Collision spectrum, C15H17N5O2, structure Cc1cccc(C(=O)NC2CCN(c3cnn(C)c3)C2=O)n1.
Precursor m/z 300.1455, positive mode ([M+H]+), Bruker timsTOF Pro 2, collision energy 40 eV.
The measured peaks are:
**strong (above 30% of base peak)** 92.050 110.071 164.082
**medium (5-30%)** 95.061 108.056 120.044 122.072 136.051 136.087
**weak (below 5%)** 65.039 96.056 105.045 109.076 119.061 137.071 149.059 163.087
